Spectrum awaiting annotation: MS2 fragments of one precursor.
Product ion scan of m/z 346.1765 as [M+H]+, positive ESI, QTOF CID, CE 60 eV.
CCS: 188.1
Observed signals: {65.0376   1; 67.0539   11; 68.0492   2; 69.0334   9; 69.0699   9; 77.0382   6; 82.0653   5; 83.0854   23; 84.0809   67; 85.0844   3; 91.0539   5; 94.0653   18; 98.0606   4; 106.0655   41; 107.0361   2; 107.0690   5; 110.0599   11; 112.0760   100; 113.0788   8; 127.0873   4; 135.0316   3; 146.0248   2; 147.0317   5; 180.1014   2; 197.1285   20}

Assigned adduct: [M+H]+. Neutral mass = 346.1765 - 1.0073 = 345.1692 Da.
Formula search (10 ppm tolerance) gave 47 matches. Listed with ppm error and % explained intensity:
C11H23N9O2S -0.9 ppm, 97%
C18H23N3O4 +1.1 ppm, 97%
C15H24FN3O5 -2.2 ppm, 96%
C11H20FN9O3 +5.5 ppm, 97%
Parsimony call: C18H23N3O4 (+1.1 ppm, RDBE 9) beats C11H23N9O2S, which covers the fragments equally but needs more heteroatom kinds.
Peak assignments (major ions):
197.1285 C10H17N2O2+, loss of C8H7NO2
112.0760 C6H10NO+, loss of C12H14N2O3
106.0655 C7H8N+, loss of C11H16N2O4
94.0653 C6H8N+, loss of C12H16N2O4
84.0809 C5H10N+, loss of C13H14N2O4; tetrahydropyridinium (piperidine type)
Rough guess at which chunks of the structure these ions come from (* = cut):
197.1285 *CCCC(=O)N1CCC(C(N)=O)CC1
84.0809 *C1CCN(*)CC1
Hit: 1-[4-(4-cyano-2-methoxyphenoxy)butanoyl]piperidine-4-carboxamide, C18H23N3O4, COc1cc(C#N)ccc1OCCCC(=O)N1CCC(C(N)=O)CC1
